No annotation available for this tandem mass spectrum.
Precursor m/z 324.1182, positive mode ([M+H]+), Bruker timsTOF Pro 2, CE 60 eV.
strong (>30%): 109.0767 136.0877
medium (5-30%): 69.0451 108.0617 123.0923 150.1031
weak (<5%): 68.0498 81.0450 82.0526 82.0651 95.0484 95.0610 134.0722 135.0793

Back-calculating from [M+H]+, 324.1182 - 1.0073 yields a neutral mass of 323.1109 Da.
52 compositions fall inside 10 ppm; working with C15H18FN3O2S (+1.7 ppm; RDBE 8).
Working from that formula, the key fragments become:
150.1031 C8H12N3+, loss of C7H7FO2S
81.0450 C4H5N2+, loss of C11H14FNO2S
Rough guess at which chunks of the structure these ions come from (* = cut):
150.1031 *Nc1cnc(C(C)(C)C)nc1
81.0450 *c1cnc(*)nc1
Our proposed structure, O=S(=O)(Nc1cnc(C(C)(C)C)nc1)c1cc(C)cc(F)c1, matches the formula C15H18FN3O2S.
